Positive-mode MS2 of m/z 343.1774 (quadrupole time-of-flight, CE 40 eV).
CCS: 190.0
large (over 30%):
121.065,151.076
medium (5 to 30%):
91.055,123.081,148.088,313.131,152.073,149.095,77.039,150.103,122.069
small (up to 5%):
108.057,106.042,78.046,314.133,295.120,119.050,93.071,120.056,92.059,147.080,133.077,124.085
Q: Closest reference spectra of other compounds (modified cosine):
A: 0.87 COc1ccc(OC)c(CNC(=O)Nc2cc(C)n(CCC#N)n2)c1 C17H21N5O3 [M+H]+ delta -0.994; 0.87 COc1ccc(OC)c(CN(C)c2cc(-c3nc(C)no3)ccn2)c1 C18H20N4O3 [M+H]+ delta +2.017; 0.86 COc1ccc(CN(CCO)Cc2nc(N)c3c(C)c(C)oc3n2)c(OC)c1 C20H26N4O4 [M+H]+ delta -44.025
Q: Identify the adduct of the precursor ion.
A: [M+H]+
Q: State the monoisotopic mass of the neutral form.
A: 342.1692
Q: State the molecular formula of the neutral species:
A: C18H22N4O3
Q: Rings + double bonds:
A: 10
Q: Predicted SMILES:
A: COc1ccc(OC)c(CNC(=O)c2ccnc(N3CCCC3)n2)c1
Q: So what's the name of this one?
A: N-[(2,5-dimethoxyphenyl)methyl]-2-(pyrrolidin-1-yl)pyrimidine-4-carboxamide
